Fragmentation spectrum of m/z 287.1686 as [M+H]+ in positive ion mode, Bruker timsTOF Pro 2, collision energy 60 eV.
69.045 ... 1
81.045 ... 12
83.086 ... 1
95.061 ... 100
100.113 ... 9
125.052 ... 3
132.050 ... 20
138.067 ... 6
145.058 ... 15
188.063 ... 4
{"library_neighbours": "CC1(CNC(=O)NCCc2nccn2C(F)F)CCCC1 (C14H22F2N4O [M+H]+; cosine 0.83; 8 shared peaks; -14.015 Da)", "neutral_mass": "286.1605", "candidate_formulas": "C15H24ClFN2 (+0.4 ppm), C13H20F2N4O (+2.8 ppm), C7H23ClN8O2 (-6.7 ppm), C16H19FN4 (+6.8 ppm); 13 CHNOPSFCl formulas within 10 ppm", "formula": "C13H20F2N4O", "smiles": "CC1CCN(C(=O)NCCc2nccn2C(F)F)CC1"}
